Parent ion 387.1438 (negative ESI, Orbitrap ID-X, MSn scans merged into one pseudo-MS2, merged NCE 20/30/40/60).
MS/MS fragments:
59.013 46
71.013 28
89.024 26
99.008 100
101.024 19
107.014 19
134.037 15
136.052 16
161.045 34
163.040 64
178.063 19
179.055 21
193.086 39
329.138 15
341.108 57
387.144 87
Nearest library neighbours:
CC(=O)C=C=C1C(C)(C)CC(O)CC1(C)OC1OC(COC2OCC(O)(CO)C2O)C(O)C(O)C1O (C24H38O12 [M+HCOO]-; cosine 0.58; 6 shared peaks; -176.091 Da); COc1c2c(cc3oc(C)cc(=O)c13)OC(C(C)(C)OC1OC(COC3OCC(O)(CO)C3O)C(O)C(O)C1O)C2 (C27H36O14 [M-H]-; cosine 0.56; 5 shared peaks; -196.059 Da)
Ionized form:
[M-H]-
Top-ranked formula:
C21H24O7
Major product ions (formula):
163.040 C9H7O3-; 99.008 C4H3O3-; 59.013 C2H3O2-
Biosynthetic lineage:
Shikimates and Phenylpropanoids / Lignans
What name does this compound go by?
Trachelogenin
Proposed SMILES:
COc1cc(CC2(O)C(=O)OCC2Cc2ccc(OC)c(OC)c2)ccc1O
